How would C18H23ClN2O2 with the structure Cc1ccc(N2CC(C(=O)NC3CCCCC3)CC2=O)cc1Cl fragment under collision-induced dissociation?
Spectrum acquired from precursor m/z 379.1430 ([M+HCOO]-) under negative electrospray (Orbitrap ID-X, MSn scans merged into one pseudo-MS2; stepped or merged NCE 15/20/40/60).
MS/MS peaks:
**high, over 30%** 180.1028 [C10H14NO2-]	44.9977	152.1080 [C9H14NO-]
**mid, 5 to 30%** 55.0188 [C3H3O-]	333.1363 [C18H22ClN2O2-]	174.9553	146.9610
**low, up to 5%** 379.1408	70.0298 [C3H4NO-]
